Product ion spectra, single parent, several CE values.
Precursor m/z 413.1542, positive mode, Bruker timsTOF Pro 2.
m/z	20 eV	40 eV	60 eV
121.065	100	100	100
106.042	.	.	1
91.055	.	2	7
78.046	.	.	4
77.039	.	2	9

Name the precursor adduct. [M+H]+
Q: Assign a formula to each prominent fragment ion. 121.065 C8H9O+
Which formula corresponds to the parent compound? C22H24N2O4S
Structure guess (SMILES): C(c1ncc(-c2ccccc2)o1)N(Cc1ccc(OC)cc1)C1CCS(=O)(=O)C1
